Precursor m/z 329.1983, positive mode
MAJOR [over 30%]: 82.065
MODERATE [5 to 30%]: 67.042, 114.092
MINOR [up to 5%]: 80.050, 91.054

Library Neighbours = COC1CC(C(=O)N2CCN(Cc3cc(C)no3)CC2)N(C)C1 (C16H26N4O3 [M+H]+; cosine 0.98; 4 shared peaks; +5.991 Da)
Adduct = [M+H]+
Formula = C18H24N4O2
Fragments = 114.092 C6H12NO+; 82.065 C5H8N+; 67.042 C4H5N+
Smiles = COC1CC(C(=O)NCc2ccc(Cn3cccn3)cc2)N(C)C1
Instrument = Bruker timsTOF Pro 2
Collision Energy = 60 eV
Ccs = 178.8
